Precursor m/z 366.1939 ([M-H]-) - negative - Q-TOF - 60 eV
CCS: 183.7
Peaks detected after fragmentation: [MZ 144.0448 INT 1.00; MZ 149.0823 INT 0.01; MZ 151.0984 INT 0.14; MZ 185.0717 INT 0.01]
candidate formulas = C20H25N5O2 (+1.0 ppm), C14H31Cl2N7 (-1.7 ppm), C18H30N3O3P (-3.5 ppm), C16H31ClFN3O3 (-7.1 ppm); 35 CHNOPSFCl formulas within 10 ppm
formula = C20H25N5O2
precursor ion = C20H24N5O2-
fragments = 151.0984 C7H11N4-, 144.0448 C9H6NO-
smiles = CCn1cnnc1C1CCN(C(=O)Cc2c[nH]c3ccc(OC)cc23)CC1
